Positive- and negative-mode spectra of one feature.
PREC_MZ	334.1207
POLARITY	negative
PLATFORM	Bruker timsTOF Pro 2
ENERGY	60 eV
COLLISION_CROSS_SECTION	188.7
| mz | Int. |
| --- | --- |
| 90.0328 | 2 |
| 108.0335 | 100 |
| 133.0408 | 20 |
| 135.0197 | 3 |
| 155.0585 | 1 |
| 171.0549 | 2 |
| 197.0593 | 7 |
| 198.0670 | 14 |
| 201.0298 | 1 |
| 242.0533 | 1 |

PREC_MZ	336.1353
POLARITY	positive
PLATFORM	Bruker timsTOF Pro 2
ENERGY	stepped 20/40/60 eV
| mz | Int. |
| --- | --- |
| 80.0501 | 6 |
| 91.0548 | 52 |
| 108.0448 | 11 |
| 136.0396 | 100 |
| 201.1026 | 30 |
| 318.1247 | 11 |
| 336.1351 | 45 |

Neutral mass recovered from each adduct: 335.1280 from 334.1207 as [M-H]-, 335.1280 from 336.1353 as [M+H]+.
Molecular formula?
C19H17N3O3
MS2 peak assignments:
from the [M+H]+ precursor, 318.1247 C19H16N3O2+, 201.1026 C12H13N2O+, 136.0396 C7H6NO2+, 108.0448 C6H6NO+, 91.0548 C7H7+
Give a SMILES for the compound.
Cc1ccc(C(=O)Nc2cccn(Cc3ccccc3)c2=O)c(=O)[nH]1
